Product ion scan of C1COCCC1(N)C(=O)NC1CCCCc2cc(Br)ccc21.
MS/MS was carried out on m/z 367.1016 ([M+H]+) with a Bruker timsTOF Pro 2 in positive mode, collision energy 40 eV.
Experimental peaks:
98.0602 29 C5H8NO+
100.0760 246 C5H10NO+
129.0702 324 C10H9+
143.0861 56 C11H11+
144.0940 999 C11H12+
223.0120 141 C11H12Br+
